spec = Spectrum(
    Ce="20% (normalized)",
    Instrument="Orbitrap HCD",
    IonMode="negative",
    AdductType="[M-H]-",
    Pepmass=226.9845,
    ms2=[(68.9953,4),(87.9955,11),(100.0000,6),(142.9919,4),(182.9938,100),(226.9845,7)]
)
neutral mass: 227.9913
candidate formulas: C7H8ClF2O2P (-0.3 ppm), C8H8Cl2F2O (-1.1 ppm), C6H4ClF3N2O2 (+1.9 ppm), C6H9FO4S2 (-3.7 ppm); 9 CHNOPSFCl formulas within 5 ppm
formula: C6H4ClF3N2O2
precursor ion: C6H3ClF3N2O2-
fragments: 182.9938 C5H3ClF3N2-, 68.9953 CF3-
smiles: Cn1nc(C(=O)O)c(Cl)c1C(F)(F)F
